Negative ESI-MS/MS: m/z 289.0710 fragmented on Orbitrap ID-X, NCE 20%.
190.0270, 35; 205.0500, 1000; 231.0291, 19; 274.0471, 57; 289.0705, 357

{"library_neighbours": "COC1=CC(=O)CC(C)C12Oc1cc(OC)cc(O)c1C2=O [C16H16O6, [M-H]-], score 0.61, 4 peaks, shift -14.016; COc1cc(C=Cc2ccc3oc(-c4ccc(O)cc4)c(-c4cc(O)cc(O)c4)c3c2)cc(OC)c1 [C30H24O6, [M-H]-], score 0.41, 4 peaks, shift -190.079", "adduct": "[M-H]-", "neutral_mass": "290.0790", "candidate_formulas": "C14H9F3N4 (+1.2 ppm), C15H14O6 (-2.6 ppm), C6H16F2N6OS2 (-4.2 ppm), C11H11ClN8 (-4.3 ppm), C8H19FN2O4S2 (+4.3 ppm); 23 CHNOPSFCl formulas within 5 ppm", "formula": "C15H14O6", "np_class": "Polyketides; Naphthalenes; Naphthalenes and derivatives", "name": "O8-Demethylfonsecin B", "smiles": "COc1cc(O)cc2cc3c(c(O)c12)C(=O)CC(C)(O)O3", "main_genus": "Aspergillus"}
